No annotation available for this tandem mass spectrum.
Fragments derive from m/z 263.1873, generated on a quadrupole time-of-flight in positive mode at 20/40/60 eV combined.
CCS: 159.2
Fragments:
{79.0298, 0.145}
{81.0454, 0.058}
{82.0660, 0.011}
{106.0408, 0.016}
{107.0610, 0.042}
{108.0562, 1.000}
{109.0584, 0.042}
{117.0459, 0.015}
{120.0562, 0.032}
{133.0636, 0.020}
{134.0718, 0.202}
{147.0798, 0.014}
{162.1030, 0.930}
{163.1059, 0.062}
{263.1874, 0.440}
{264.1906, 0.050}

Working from [M+H]+: M = 263.1873 - 1.0073 = 262.1800 Da.
Entry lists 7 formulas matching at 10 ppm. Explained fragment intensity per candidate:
C11H23FN4O2 -1.8 ppm, 49%
C14H22N4O +2.5 ppm, 94%
C12H27N2O2P -3.8 ppm, 84%
C13H27ClN2O -4.5 ppm, 83%
C7H19FN10 +8.4 ppm, 39%
Selected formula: C14H22N4O (error +2.5 ppm, RDBE 6).
Explained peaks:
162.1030 C9H12N3+, loss of C5H11NO
134.0718 C7H8N3+, loss of C7H15NO
108.0562 C5H6N3+, loss of C9H17NO
81.0454 C4H5N2+, loss of C10H18N2O
79.0298 C4H3N2+, loss of C10H20N2O
These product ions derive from CC1CN(C2CCN(c3cnccn3)CC2)CCO1, molecular formula C14H22N4O.
